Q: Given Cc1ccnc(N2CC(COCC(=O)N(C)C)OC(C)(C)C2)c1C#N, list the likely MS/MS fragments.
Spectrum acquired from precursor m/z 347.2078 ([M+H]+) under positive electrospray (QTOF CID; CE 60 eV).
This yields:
tall (30-100%): 117.0455	146.0724	157.0672	158.0717	171.0816	172.0880	184.0879
medium (5-30%): 90.0343	92.0498	119.0609	134.0717	145.0768	156.0653	160.0882	170.0733	200.1190
